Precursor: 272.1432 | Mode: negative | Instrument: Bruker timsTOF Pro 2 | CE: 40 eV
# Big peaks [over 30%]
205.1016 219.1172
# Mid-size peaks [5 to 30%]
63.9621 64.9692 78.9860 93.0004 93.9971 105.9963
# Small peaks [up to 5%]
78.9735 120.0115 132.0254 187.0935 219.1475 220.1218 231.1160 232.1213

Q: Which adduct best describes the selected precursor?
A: [M-H]-
Q: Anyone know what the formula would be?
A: C12H23N3O2S
Q: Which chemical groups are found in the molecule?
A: tertiary amine, nitrile, sulfonamide, piperidine
Q: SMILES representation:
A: CC(CN1CCCCC1)NS(=O)(=O)CCCC#N
Q: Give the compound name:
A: 3-cyano-N-[1-(piperidin-1-yl)propan-2-yl]propane-1-sulfonamide
